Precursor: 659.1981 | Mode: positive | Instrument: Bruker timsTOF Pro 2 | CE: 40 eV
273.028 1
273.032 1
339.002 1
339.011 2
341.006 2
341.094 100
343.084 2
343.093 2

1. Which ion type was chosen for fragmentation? [2M+Na]+
2. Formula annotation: C16H18N2O3S
3. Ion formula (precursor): C32H36N4NaO6S2+
